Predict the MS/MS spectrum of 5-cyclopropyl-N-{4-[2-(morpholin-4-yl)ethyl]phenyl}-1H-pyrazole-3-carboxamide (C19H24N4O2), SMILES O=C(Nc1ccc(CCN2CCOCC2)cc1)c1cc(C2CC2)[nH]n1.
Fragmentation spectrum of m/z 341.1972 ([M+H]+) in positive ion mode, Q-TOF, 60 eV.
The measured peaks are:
#1 mz: 77.039, int: 589
#2 mz: 79.055, int: 34
#3 mz: 80.050, int: 37
#4 mz: 91.055, int: 32
#5 mz: 93.058, int: 29
#6 mz: 93.070, int: 30
#7 mz: 94.065, int: 27
#8 mz: 103.055, int: 102
#9 mz: 118.065, int: 26
#10 mz: 120.081, int: 548
#11 mz: 121.065, int: 42
#12 mz: 135.056, int: 1000
CCS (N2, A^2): 192.7
